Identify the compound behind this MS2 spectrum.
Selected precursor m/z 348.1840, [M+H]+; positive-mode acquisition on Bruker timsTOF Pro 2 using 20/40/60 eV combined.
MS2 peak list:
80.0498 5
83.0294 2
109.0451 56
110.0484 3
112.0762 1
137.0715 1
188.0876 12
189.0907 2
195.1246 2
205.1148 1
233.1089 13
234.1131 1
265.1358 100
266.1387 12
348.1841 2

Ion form [M+H]+; neutral M computed as 348.1840 - 1.0073 = 347.1767.
Of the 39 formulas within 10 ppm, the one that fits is C17H22FN5O2 (+2.8 ppm, RDBE 9).
Consistent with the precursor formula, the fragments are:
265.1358 C14H18FN2O2+, loss of C3H5N3
233.1089 C13H14FN2O+, loss of C4H9N3O
109.0451 C7H6F+, loss of C10H17N5O2; fluorobenzyl
80.0498 C5H6N+, loss of C12H17FN4O2
Fragment-to-structure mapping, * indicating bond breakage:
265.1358 *C1CC(OC)CN1CC(=O)NCc1ccccc1F
233.1089 *C1CC(*)N(CC(=O)NCc2ccccc2F)C1
109.0451 *Cc1ccccc1F
Record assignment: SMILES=COC1CC(c2nncn2C)N(CC(=O)NCc2ccccc2F)C1; formula=C17H22FN5O2
